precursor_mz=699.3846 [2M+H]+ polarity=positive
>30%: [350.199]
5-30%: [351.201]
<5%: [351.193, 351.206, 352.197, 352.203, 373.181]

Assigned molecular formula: C20H23N5O. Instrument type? Bruker timsTOF Pro 2. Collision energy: 20 eV.
